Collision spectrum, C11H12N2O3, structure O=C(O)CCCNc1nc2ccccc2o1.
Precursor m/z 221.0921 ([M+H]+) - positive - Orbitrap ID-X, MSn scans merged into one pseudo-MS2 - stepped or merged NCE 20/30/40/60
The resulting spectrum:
41.038 ... 5 C3H5+, 43.018 ... 13 C2H3O+, 45.033 ... 12 C2H5O+, 65.038 ... 22, 69.033 ... 16 C4H5O+, 87.044 ... 15 C4H7O2+, 93.033 ... 3, 93.045 ... 4, 111.044 ... 6, 135.055 ... 51 C7H7N2O+, 147.055 ... 4 C8H7N2O+, 175.087 ... 9 C10H11N2O+, 185.071 ... 40 C11H9N2O+, 203.082 ... 100 C11H11N2O2+, 221.093 ... 57 C11H13N2O3+
